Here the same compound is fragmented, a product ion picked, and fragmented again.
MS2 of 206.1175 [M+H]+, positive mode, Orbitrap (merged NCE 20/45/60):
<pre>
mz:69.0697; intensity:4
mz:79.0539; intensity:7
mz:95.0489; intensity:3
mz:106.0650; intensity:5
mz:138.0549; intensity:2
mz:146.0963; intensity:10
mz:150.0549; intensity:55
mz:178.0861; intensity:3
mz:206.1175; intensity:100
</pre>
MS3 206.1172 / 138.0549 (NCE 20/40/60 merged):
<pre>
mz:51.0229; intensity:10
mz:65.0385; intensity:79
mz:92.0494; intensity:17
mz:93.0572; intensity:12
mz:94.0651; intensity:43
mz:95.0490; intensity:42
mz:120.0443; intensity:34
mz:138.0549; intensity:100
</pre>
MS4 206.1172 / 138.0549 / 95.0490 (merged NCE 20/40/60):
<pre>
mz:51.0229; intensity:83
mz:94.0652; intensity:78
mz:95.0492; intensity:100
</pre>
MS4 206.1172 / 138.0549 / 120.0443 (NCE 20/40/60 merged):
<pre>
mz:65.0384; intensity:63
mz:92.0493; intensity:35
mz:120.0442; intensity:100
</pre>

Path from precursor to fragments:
C12H16NO2+, minus C5H8 gives C7H8NO2+, minus CHNO gives C6H7O+
C12H16NO2+, minus C5H8 gives C7H8NO2+, minus H2O gives C7H6NO+
1. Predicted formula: C12H15NO2
2. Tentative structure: O=C(O)c1ccc(N2CCCCC2)cc1
